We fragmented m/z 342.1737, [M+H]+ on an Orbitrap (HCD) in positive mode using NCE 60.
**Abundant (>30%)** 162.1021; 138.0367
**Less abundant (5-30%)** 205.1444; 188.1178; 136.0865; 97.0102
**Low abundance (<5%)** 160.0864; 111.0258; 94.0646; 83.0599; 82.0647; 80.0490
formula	C18H23N5S
smiles	c1cc(N2CCN(Cc3nc4c(s3)CCC4)CC2)nnc1C1CC1
